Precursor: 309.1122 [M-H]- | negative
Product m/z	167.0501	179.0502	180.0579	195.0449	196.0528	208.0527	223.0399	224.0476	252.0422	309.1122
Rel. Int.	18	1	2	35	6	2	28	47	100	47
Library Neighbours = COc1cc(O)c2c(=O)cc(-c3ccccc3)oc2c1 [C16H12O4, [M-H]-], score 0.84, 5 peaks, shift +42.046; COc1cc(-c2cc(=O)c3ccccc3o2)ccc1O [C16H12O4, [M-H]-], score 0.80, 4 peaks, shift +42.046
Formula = C19H18O4
Precursor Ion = C19H17O4-
Smiles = C(C)CCOc1ccc(-c2cc3ccc(O)cc3oc2=O)cc1
Instrument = Orbitrap ID-X, MSn scans merged into one pseudo-MS2
Collision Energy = merged NCE 20/40/45/60
